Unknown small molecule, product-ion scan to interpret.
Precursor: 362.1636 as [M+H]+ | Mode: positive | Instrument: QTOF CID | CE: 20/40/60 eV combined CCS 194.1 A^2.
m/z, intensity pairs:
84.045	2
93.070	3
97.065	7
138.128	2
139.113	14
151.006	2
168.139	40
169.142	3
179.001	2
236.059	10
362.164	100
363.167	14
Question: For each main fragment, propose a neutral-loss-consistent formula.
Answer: 236.059 C11H11ClN3O+; 168.139 C10H18NO+; 139.113 C9H15O+
Question: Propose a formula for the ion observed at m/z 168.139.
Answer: C10H18NO+
Question: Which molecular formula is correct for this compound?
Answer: C19H24ClN3O2
Question: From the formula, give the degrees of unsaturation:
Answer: 9
Question: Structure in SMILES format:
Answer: CC1(C)CN(CCC(=O)Nc2ccc(C#N)c(Cl)c2)C1C1CCCO1
